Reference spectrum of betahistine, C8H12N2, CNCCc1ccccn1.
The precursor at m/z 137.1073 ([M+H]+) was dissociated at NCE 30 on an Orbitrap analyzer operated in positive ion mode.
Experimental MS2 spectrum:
44.0493(45);94.0648(100);106.0648(12);137.1071(2)
